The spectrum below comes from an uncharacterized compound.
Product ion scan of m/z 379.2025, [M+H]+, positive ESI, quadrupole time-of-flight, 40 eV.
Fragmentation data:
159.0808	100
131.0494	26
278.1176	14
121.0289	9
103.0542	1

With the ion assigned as [M+H]+, the free molecule has mass 379.2025 - 1.0073 = 378.1952.
Note: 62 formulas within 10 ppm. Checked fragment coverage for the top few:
C16H26N8OS +0.5 ppm, 100%
C23H26N2O3 +2.3 ppm, 100%
C18H27ClN6O +4.6 ppm, 100%
Fragment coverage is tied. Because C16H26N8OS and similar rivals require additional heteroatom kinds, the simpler C23H26N2O3 is chosen (+2.3 ppm; RDBE 12).
What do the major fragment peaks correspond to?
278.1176 C18H16NO2+, loss of C5H11NO
159.0808 C11H11O+, loss of C12H16N2O2
131.0494 C9H7O+, loss of C14H20N2O2
Substructure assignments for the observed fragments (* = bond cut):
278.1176 *C(=O)c1ccc(NC(=O)c2ccc(C3CCC3)cc2)cc1
159.0808 *C(=O)c1ccc(C2CCC2)cc1
This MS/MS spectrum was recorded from c1cc(C(=O)NC2CCOCC2)ccc1NC(=O)c1ccc(C2CCC2)cc1, which has the formula C23H26N2O3.
